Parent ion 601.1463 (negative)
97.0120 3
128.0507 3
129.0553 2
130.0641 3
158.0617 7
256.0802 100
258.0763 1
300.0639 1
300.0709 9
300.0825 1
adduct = [2M-H]-
formula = C16H15NO3S
precursor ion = C32H29N2O6S2-
fragments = 300.0709 C16H14NO3S-, 256.0802 C15H14NOS-, 158.0617 C10H8NO-, 128.0507 C9H6N-
smiles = Cc1ccc(C(=O)N2CCC(C(=O)O)c3ccccc32)s1
name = 1-(5-methylthiophene-2-carbonyl)-1,2,3,4-tetrahydroquinoline-4-carboxylic acid
instrument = Bruker timsTOF Pro 2
collision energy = stepped 20/40/60 eV
ccs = 233.5
